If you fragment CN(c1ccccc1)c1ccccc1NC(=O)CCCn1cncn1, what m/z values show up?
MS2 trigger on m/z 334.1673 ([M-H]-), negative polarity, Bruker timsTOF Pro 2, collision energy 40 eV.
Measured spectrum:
strong (>30%): 68.0267 197.1094
medium (5-30%): 181.0771 182.0839
